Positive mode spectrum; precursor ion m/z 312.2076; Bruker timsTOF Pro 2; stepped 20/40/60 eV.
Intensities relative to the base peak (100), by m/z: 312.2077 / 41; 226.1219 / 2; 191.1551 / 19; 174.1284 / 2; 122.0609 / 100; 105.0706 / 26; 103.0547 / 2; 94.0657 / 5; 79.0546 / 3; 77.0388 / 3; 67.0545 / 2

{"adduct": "[M+H]+", "formula": "C19H25N3O", "smiles": "Cc1ccc(CN2CCC(NC(=O)c3cc(C)[nH]c3C)C2)cc1"}
